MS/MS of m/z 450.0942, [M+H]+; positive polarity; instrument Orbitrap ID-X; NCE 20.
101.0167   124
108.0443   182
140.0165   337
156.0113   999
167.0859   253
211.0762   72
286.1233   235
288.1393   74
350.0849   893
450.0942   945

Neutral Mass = 449.0868
Candidate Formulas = C23H19N3O3S2 (+0.3 ppm), C13H22Cl2FN5O7 (-2.5 ppm), C16H17ClN9O3P (-2.5 ppm); 151 CHNOPSFCl formulas within 5 ppm
Formula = C23H19N3O3S2
Groups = amide, sulfonamide, benzene ring, thiazole
Smiles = O=C(Nc1ccc(S(=O)(=O)Nc2nccs2)cc1)C(c1ccccc1)c1ccccc1
